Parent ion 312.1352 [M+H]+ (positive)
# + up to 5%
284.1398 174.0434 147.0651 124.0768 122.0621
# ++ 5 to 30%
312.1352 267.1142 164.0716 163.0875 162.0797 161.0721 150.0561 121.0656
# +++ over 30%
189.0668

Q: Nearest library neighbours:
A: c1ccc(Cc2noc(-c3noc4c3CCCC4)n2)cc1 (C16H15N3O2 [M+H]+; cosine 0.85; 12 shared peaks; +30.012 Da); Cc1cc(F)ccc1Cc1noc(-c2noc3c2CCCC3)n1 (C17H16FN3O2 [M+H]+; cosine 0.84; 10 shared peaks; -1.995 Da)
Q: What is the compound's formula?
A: C17H17N3O3
Q: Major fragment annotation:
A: 189.0668 C10H9N2O2+; 163.0875 C9H11N2O+; 121.0656 C8H9O+
Q: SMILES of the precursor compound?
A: COc1cccc(Cc2noc(-c3noc4c3CCCC4)n2)c1
Q: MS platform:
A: Bruker timsTOF Pro 2
Q: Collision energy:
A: 20 eV
Q: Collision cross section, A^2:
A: 175.4
